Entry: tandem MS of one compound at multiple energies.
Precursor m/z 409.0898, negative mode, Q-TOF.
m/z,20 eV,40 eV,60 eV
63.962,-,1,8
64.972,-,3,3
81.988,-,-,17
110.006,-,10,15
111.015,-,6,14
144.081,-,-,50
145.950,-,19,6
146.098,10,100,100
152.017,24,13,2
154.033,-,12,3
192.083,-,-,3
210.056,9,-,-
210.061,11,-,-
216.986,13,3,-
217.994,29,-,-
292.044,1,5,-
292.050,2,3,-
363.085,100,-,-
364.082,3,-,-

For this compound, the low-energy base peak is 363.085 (C17H19N2O3S2-) and the high-energy base peak is 146.098 (C10H12N-).
Which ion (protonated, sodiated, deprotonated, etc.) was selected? [M+HCOO]-
Proposed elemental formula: C17H20N2O3S2
Tentative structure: CCc1cccc2c1N(S(=O)(=O)c1ccc(CNC(C)=O)s1)CC2
Putative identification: N-({5-[(7-ethyl-2,3-dihydro-1H-indol-1-yl)sulfonyl]thiophen-2-yl}methyl)acetamide
